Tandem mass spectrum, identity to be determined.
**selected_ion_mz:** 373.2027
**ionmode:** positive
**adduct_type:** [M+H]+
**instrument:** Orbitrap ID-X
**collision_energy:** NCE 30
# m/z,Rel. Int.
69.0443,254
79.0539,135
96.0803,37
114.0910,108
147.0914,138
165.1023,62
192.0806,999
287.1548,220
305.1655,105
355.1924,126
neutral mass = 372.1950
precursor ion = C23H25N4O+
fragments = 355.1924 C23H23N4+, 305.1655 C20H21N2O+, 287.1548 C20H19N2+, 192.0806 C14H10N+, 147.0914 C9H11N2+, 114.0910 C6H12NO+, 79.0539 C6H7+, 69.0443 C3H5N2+
formula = C23H24N4O
groups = alcohol; secondary amine; nitrile; benzene ring; pyrazole
smiles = N#Cc1ccccc1-c1ccc(CNC2CC(Cn3cccn3)CC2O)cc1
